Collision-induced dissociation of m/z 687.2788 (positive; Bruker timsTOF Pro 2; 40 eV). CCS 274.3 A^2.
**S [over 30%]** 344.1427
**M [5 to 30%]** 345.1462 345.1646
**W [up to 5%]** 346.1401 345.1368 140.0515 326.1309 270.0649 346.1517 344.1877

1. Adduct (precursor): [2M+H]+
2. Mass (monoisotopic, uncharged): 343.1354
3. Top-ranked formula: C18H21N3O2S
4. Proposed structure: CC(C)(C)c1ncc(C(=O)Nc2ccc3c(c2)CCCC(=O)N3)s1
